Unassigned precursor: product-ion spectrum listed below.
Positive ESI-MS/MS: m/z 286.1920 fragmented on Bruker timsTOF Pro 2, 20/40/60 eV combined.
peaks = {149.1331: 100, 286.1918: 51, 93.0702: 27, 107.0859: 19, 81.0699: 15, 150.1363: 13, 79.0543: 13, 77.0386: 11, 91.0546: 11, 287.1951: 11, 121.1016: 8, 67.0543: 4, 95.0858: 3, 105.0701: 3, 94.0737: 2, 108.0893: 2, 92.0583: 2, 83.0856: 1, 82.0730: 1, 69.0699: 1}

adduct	[M+H]+
neutral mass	285.1841
precursor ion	C17H24N3O+
fragments	149.1331 C11H17+, 121.1016 C9H13+, 107.0859 C8H11+, 95.0858 C7H11+, 93.0702 C7H9+, 81.0699 C6H9+, 79.0543 C6H7+
formula	C17H23N3O
rdbe	8
groups	amide
smiles	CN(CC12CC3CC(CC(C3)C1)C2)C(=O)c1cnccn1
